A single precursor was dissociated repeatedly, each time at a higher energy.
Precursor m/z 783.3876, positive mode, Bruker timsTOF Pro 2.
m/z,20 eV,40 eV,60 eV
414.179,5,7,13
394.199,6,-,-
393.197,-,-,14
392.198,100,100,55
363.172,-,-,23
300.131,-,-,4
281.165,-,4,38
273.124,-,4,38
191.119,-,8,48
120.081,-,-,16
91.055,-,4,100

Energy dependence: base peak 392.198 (C23H26N3O3+) at low CE -> 91.055 (C7H7+) at high CE.
- Precursor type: [2M+H]+
- What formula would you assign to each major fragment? 392.198 C23H26N3O3+, 363.172 C22H23N2O3+, 281.165 C18H21N2O+, 273.124 C15H17N2O3+, 191.119 C11H15N2O+, 120.081 C8H10N+, 91.055 C7H7+
- Formula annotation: C23H25N3O3
- 2D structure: Cc1cc(NC(=O)C2CC(=O)N(Cc3ccccc3)C2)ccc1N1CCCC1=O
